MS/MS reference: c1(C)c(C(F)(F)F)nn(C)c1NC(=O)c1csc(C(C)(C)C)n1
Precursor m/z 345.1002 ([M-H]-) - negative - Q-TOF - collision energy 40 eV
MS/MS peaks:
# s (30-100%)
345.102 [C14H16F3N4OS-], 178.060 [C6H7F3N3-], 140.054 [C7H10NS-]
# m (5-30%)
330.078 [C13H13F3N4OS-], 329.070 [C13H12F3N4OS-], 317.107 [C13H16F3N4S-], 302.085, 262.027, 204.039 [C7H5F3N3O-], 202.060
# w (0-5%)
327.091 [C14H14F3N4S-], 287.023 [C10H6F3N4OS-], 285.132, 259.027 [C9H6F3N4S-], 219.021, 163.036
CCS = 184.6
